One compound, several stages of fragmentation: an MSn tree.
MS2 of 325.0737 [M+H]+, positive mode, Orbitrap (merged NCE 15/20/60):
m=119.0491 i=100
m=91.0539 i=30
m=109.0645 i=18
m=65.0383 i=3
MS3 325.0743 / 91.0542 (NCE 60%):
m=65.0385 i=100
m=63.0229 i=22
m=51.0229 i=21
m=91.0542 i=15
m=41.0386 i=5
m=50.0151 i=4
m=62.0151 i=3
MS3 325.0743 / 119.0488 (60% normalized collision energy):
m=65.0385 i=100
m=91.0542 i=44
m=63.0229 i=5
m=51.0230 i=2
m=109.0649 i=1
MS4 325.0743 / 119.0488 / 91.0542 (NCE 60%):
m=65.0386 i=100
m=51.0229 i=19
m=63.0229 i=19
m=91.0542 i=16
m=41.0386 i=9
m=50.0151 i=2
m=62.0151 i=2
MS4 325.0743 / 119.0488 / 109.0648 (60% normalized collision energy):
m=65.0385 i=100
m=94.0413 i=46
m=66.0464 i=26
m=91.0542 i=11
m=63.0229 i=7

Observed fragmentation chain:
C18H14ClN2O2+, minus C11H7ClN2O2 gives C7H7+
C18H14ClN2O2+, minus C10H7ClN2O gives C8H7O+, minus CO gives C7H7+
{"formula": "C18H13ClN2O2", "smiles": "c1(-c2ccccc2)nnc(Cl)cc1OC(=O)c1ccc(C)cc1"}
